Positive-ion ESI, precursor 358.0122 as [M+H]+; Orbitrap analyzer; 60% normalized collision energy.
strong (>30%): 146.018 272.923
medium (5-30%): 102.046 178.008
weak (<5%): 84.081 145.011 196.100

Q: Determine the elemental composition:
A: C14H16INS
Q: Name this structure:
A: 1-[(5-iodo-1-benzothiophen-3-yl)methyl]piperidine
Q: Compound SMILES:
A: Ic1ccc2scc(CN3CCCCC3)c2c1
